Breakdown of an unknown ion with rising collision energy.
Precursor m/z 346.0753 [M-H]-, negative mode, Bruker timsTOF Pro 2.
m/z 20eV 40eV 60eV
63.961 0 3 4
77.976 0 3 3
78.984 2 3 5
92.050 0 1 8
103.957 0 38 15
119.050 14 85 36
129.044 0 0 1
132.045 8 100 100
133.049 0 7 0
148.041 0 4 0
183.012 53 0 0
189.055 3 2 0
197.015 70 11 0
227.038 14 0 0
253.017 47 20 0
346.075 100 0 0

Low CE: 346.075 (C17H16NO5S-) most intense. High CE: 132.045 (C8H6NO-) most intense.
Can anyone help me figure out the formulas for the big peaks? 253.017 C11H9O5S-, 227.038 C10H11O4S-, 197.015 C8H7NO3S-, 183.012 C8H7O3S-, 132.045 C8H6NO-, 119.050 C8H7O-, 103.957 C2O3S-. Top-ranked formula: C17H17NO5S. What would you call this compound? 2-[(2,3-dihydro-1,4-benzodioxin-5-yl)methanesulfonyl]-N-phenylacetamide. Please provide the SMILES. O=C(CS(=O)(=O)Cc1cccc2c1OCCO2)Nc1ccccc1.
